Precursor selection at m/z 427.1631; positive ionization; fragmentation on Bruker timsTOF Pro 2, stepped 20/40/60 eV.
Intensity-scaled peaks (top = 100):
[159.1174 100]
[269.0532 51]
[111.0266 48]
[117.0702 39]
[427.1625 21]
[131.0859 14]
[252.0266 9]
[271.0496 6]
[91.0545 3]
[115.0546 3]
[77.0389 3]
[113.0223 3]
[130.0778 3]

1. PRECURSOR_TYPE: [M+H]+
2. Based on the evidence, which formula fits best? C22H26N4OS2
3. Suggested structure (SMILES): c12cc(C(C)NC(=O)CSc3nncn3CCc3cccs3)ccc1CCCC2
